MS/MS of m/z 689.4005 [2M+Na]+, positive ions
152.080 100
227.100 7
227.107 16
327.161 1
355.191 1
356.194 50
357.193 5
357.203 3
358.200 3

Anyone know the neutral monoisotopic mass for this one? 333.2052. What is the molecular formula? C18H27N3O3. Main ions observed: 356.194 C18H27N3NaO3+; 227.107 C15H15O2+; 152.080 C5H11N3NaO+. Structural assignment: CC(C)c1cc(C(=O)NC2CCN(C(N)=O)C2)c(O)c(C(C)C)c1. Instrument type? Bruker timsTOF Pro 2. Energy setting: 60 eV. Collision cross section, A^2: 259.4.
